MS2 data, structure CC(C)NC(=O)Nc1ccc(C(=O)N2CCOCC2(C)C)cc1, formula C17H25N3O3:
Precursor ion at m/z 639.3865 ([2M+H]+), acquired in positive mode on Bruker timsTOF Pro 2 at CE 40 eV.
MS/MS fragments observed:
[120.045,4] / [189.067,4] / [205.098,34] / [248.138,15] / [261.125,2] / [320.198,100]
